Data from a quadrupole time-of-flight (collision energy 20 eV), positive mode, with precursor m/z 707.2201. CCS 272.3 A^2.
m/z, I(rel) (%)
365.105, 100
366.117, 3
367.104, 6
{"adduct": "[2M+Na]+", "formula": "C17H18N4O2S"}
